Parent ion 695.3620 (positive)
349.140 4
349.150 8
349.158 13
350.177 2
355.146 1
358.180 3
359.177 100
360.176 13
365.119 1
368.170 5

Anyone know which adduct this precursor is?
[2M+Na]+
Exact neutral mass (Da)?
336.1849
Composition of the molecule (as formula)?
C18H25FN2O3
MS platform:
Bruker timsTOF Pro 2
Energy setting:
20 eV
Collision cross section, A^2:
262.9
